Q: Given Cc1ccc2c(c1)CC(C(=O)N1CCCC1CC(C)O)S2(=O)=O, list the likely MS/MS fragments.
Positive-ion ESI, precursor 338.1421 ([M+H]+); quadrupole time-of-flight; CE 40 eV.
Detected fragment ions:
High (> 30 %): 70.0652 [C4H8N+], 95.0859 [C7H11+], 145.0651 [C10H9O+]
Mid (5–30 %): 67.0542 [C5H7+], 91.0538 [C7H7+], 93.0701 [C7H9+], 115.0551 [C9H7+], 117.0703 [C9H9+], 125.0420 [C7H9S+], 209.0264 [C10H9O3S+]
Low (≤ 5 %): 112.1132 [C7H14N+], 181.0321 [C9H9O2S+]
Collision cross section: 177.0
